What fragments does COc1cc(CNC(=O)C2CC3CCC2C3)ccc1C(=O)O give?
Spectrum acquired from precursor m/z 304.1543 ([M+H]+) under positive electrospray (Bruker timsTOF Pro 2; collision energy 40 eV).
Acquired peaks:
<pre>
m=91.055 h=50
m=95.086 h=283
m=105.034 h=50
m=119.050 h=54
m=121.065 h=37
m=122.037 h=144
m=135.045 h=45
m=137.060 h=999
m=147.045 h=53
m=164.071 h=158
m=165.055 h=987
m=286.145 h=369
</pre>
CCS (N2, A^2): 178.2
